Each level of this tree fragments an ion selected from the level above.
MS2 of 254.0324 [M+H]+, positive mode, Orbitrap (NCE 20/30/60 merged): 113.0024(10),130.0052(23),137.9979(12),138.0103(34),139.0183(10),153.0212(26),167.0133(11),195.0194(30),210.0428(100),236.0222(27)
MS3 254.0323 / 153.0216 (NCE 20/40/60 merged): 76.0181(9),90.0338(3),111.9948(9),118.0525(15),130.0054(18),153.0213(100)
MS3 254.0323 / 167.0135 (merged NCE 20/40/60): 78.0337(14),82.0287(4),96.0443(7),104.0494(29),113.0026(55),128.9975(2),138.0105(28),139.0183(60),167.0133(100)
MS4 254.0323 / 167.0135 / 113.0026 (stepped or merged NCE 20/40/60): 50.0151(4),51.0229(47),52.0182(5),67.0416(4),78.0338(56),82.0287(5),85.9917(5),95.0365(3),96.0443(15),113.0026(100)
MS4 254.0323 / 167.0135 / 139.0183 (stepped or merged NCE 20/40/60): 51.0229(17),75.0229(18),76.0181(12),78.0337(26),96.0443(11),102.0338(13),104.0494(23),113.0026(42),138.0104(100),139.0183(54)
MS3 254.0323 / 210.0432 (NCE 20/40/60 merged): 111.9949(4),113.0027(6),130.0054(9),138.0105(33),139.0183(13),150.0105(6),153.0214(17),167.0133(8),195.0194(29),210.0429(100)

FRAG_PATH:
C10H9ClN3O3+, minus CO2 gives C9H9ClN3O+
Formula: C10H8ClN3O3
Smiles: COc1cc(C(=O)O)n(-c2ncccc2Cl)n1
